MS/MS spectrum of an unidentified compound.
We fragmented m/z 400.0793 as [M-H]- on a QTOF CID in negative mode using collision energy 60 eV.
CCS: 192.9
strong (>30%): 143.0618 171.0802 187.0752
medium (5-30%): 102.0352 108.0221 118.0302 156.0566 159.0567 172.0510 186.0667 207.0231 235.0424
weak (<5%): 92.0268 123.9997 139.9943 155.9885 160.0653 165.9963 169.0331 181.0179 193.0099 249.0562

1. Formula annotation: C19H19N3O3S2
2. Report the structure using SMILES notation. CCS(=O)(=O)c1ccc(Sc2ccccc2C(=O)Nc2cnn(C)c2)cc1
